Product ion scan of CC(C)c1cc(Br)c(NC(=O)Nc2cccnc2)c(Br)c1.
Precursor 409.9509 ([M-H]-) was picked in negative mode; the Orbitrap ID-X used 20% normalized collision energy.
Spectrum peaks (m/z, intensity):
m/e;RA;assignment
78.918;0.04;Br-
93.045;1.00;C5H5N2-
289.917;0.81;C9H10Br2N-
409.949;0.04;C15H14Br2N3O-
